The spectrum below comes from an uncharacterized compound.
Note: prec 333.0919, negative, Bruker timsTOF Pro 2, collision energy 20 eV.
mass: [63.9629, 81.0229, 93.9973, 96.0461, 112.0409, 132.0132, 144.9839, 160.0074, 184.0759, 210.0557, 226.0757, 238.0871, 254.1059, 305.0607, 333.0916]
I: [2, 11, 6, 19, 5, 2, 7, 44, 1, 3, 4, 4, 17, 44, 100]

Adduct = [M-H]-
Formula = C16H18N2O4S
Smiles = CNS(=O)(=O)c1ccc(C(=O)NC2(c3ccccc3)CCC2)o1
